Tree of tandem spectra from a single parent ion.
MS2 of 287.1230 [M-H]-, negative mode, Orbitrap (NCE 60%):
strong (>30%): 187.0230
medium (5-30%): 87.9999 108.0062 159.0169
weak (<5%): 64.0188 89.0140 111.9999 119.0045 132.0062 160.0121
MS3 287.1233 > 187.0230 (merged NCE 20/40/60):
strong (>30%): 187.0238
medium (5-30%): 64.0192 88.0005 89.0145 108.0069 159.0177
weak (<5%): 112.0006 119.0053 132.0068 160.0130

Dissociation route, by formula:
C11H14F3N6- -(C5H12N2)-> C6H2F3N4-
FORMULA	C11H15F3N6
SMILES	CCN(C)CCNc1ccc2nnc(C(F)(F)F)n2n1
